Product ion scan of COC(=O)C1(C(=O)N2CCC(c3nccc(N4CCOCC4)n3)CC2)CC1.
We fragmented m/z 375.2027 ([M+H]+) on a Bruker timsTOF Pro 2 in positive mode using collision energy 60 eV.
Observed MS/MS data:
95.014 100 C5H3O2+
97.029 21 C5H5O2+
99.045 13 C5H7O2+
127.040 36 C6H7O3+
174.102 13 C10H12N3+
203.106 13
204.113 28 C11H14N3O+
205.121 20
206.129 13 C11H16N3O+
217.122 17
218.128 31 C12H16N3O+
219.131 17
230.130 18 C13H16N3O+
232.145 96 C13H18N3O+
247.156 20 C13H19N4O+
275.151 71 C14H19N4O2+
CCS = 190.5
